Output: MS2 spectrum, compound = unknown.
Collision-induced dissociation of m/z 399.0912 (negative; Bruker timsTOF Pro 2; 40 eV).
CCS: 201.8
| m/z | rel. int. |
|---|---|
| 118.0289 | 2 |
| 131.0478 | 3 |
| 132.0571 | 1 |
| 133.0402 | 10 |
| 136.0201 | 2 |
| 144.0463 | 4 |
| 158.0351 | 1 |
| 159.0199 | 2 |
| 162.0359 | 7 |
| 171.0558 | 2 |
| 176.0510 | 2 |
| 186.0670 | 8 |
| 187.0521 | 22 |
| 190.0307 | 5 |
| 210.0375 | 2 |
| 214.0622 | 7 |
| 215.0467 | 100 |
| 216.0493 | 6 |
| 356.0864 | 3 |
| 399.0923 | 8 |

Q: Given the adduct [M-H]-, what is the neutral mass? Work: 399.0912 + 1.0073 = 400.0985 Da.
A 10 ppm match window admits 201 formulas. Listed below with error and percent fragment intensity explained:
C10H16F3N8O4P +0.1 ppm, 100%
C19H14F2N4O4 +0.4 ppm, 100%
C20H18FN2O4P -0.9 ppm, 100%
C17H16F4N4OS +1.0 ppm, 100%
C14H12N10O5 -1.8 ppm, 100%
Peak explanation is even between C19H14F2N4O4 and C14H12N10O5. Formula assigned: C19H14F2N4O4 (+0.4 ppm, RDBE 14).
Working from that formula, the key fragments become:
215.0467 C11H7N2O3-, loss of C8H6F2N2O
214.0622 C11H8N3O2-, loss of C8H5F2NO2
186.0670 C10H8N3O-, loss of C9H5F2NO3
162.0359 C9H5FNO-, loss of C10H8FN3O3
133.0402 C7H5N2O-, loss of C12H8F2N2O3
Formula C19H14F2N4O4 - structure C1C(=O)N(c2ccc(F)cc2F)CC1C(=O)Nc1ccc(-c2noc(=O)[nH]2)cc1.
